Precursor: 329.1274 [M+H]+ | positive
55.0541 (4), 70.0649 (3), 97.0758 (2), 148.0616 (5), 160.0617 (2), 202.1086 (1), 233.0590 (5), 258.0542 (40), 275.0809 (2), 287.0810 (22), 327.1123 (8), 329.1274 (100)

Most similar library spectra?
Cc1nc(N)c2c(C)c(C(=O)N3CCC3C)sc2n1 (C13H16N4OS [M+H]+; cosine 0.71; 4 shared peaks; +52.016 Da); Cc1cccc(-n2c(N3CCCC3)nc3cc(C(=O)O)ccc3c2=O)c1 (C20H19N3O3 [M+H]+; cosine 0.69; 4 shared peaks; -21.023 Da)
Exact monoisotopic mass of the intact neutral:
328.1203
Formula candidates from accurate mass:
C11H22FN2O6P (+0.5 ppm), C16H17ClN6 (-0.6 ppm), C16H16F4N2O (+0.8 ppm), C18H20ClF3 (-1.3 ppm), C10H18F2N4O6 (+2.1 ppm); 30 CHNOPSFCl formulas within 5 ppm
Deduce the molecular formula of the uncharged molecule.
C16H17ClN6
Exercise: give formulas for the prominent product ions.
287.0810 C13H12ClN6+; 258.0542 C12H9ClN5+; 148.0616 C6H6N5+
Is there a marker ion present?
70.0649 = pyrrolinium (proline/pyrrolidine immonium)
Tentative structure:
c1(N2CCCC2)nc(Nc2cccc(Cl)c2)c2cnn(C)c2n1
Annotated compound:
N-(3-chlorophenyl)-1-methyl-6-(pyrrolidin-1-yl)-1H-pyrazolo[3,4-d]pyrimidin-4-amine
Instrument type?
Orbitrap ID-X
CE:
NCE 15/20/60 merged
